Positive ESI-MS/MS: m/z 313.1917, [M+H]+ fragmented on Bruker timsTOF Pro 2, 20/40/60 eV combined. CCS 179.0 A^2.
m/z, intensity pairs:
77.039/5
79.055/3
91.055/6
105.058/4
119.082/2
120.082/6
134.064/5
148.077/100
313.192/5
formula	C19H24N2O2
smiles	COc1ccc(C)cc1CCNC(=O)c1ccc(N(C)C)cc1
